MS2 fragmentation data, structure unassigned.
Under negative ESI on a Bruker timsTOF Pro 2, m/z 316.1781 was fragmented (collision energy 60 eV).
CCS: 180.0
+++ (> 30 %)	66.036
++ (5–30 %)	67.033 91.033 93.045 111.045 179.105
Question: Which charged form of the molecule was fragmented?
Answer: [M-H]-
Question: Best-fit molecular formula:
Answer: C16H23N5O2
Question: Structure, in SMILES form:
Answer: Cn1nc(CC2CCCCC2NC(=O)c2ccc[nH]2)n(C)c1=O
